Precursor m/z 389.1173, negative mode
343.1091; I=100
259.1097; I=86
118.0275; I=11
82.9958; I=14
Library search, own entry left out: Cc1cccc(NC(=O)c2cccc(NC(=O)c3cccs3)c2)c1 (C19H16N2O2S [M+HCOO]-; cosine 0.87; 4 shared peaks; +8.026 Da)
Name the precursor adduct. [M+HCOO]-
Mass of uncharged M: 344.1195
Candidate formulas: C18H20N2O3S (-1.1 ppm), C10H22ClFN6O2S (-1.9 ppm), C12H26FN2O2PS2 (+9.8 ppm); 83 CHNOPSFCl formulas within 10 ppm
Which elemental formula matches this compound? C18H20N2O3S
What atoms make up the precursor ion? C19H21N2O5S-
What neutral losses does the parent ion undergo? CH2O2 (formic acid from the adduct) to 343.1091
Name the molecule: N-{3-[(4-hydroxycyclohexyl)carbamoyl]phenyl}thiophene-2-carboxamide
Structure, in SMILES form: O=C(NC1CCC(O)CC1)c1cccc(NC(=O)c2cccs2)c1
Instrument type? Bruker timsTOF Pro 2
Collision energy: 20/40/60 eV combined
CCS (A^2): 196.4
